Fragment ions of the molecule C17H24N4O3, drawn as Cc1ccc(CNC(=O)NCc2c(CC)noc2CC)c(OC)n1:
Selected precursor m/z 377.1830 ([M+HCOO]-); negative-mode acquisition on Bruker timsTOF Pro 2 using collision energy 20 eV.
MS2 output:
**big peaks, > 30 %** 162.068 299.151 331.177
**mid-size peaks, 5–30 %** 160.053 161.059 243.127 271.159
Collision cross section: 196.2
